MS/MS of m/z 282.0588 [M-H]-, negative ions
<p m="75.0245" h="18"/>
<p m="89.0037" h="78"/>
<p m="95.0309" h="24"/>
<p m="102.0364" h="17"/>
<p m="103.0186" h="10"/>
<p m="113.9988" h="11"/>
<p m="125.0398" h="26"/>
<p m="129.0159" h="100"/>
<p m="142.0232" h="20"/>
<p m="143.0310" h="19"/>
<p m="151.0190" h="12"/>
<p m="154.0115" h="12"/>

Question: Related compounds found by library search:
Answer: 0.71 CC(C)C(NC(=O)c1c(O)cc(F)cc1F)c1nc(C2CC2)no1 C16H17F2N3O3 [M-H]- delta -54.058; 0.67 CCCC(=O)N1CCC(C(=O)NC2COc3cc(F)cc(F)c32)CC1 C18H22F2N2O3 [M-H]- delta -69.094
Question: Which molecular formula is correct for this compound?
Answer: C13H11F2NO4
Question: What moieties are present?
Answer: carboxylic acid, amide, benzene ring, aryl fluoride
Question: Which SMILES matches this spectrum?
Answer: O=C(O)C1(C(=O)NC2COc3cc(F)cc(F)c32)CC1
Question: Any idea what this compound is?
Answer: 1-[(4,6-difluoro-2,3-dihydro-1-benzofuran-3-yl)carbamoyl]cyclopropane-1-carboxylic acid
Question: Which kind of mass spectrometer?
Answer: Bruker timsTOF Pro 2
Question: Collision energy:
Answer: 60 eV
Question: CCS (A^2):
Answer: 162.5
